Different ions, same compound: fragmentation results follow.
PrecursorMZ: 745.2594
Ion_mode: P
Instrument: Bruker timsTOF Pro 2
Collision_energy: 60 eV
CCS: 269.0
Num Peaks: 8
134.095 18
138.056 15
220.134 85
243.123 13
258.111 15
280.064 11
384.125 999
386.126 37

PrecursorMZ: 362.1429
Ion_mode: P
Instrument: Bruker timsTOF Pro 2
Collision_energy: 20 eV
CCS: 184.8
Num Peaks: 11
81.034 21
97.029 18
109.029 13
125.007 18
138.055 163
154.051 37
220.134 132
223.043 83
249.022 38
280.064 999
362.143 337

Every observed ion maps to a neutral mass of 361.1351 from 745.2594 as [2M+Na]+, 361.1356 from 362.1429 as [M+H]+.
- What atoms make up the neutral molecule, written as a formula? C19H23NO4S
- Can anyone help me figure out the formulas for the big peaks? from the [2M+Na]+ precursor, 384.125 C19H23NNaO4S+; 220.134 C13H18NO2+
- SMILES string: CN(C(=O)c1occc1CS(=O)(=O)c1ccccc1)C1CCCCC1
